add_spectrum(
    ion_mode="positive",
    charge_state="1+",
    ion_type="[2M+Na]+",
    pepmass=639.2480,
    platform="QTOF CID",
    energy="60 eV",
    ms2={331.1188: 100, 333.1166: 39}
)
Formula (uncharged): C16H21ClN2O2
